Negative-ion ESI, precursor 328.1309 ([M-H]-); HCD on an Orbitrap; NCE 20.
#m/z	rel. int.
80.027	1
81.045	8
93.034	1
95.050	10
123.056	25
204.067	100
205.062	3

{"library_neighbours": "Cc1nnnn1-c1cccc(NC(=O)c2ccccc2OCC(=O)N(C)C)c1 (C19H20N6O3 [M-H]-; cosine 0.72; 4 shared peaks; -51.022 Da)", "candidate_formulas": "C17H19N3O4 (+1.9 ppm), C20H18F3N (-2.9 ppm), C14H23ClF3NO2 (+3.8 ppm); 21 CHNOPSFCl formulas within 5 ppm", "formula": "C17H19N3O4", "fragments": "204.067 C11H10NO3-, 123.056 C6H7N2O-, 95.050 C6H7O-", "groups": "amide; methoxy; benzene ring; furan", "smiles": "COc1ccc(NC(=O)CCC(=O)NN=Cc2ccc(C)o2)cc1"}
